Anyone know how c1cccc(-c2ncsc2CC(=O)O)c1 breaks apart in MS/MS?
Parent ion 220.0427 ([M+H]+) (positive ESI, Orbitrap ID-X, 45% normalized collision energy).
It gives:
strong (>30%): 147.026 174.037 [C10H8NS+]
medium (5-30%): 175.045 [C10H9NS+] 220.043 [C11H10NO2S+]
weak (<5%): 73.010 103.054 58.995
